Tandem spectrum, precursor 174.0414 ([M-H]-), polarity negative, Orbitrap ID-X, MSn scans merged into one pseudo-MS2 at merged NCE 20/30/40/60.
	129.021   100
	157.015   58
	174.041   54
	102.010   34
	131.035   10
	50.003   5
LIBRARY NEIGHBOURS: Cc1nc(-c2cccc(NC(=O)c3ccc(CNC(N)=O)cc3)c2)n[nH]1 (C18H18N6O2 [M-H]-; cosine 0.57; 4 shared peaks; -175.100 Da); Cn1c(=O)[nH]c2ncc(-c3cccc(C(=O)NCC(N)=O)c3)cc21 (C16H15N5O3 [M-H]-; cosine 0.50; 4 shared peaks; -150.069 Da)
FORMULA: C7H5N5O
CLASS: Organoheterocyclic compounds / Pyrrolopyrimidines
NP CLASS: Alkaloids; Pseudoalkaloids
SMILES: c1(N)nc(=O)c2c(C#N)c[nH]c2[nH]1
NAME: 2-AMINO-4-OXO-4,7-DIHYDRO-3H-PYRROLO[2,3-D]PYRIMIDINE-5-CARBONITRILE
